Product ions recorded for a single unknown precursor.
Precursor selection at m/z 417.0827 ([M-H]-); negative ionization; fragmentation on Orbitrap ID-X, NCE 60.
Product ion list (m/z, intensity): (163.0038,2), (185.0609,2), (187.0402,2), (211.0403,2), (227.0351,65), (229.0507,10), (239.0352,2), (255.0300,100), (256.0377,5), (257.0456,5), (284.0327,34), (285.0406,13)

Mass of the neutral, [M-H]- basis: 417.0827 + 1.0073 = 418.0900 Da
Exam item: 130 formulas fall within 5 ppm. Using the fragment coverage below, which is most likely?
C20H18O10 0.0 ppm, 100%
C16H14F4N4O5 -0.1 ppm, 86%
C13H17F2N8O2PS -0.3 ppm, 98%
C12H19F5O10 +0.3 ppm, 93%
C15H20F5N2O2PS -0.8 ppm, 100%
Parsimony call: C20H18O10 (0.0 ppm, RDBE 12) beats C15H20F5N2O2PS, which covers the fragments equally but needs more heteroatom kinds.
Given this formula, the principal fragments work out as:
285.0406 C15H9O6-, loss of an anhydropentose (C5H8O4)
284.0327 C15H8O6-, loss of C5H9O4
257.0456 C14H9O5-, loss of C6H8O5
256.0377 C14H8O5-, loss of C6H9O5
255.0300 C14H7O5-, loss of C6H10O5
Pieces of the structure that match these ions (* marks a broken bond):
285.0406 *Oc1c(-c2ccc(O)cc2)oc2cc(O)cc(O)c2c1=O
284.0327 *Oc1c(-c2ccc(O)cc2)oc2cc(O)cc(O)c2c1=O
NP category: Shikimates and Phenylpropanoids; Flavonoids; Flavonols
Natural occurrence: Rosa gallica, Polygonum aviculare, Phlebodium decumanum, Rosa rugosa, among others
The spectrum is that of Juglanin, C20H18O10, SMILES o1c(-c2ccc(O)cc2)c(OC2OC(CO)C(O)C2O)c(=O)c2c(O)cc(O)cc12.
Stereo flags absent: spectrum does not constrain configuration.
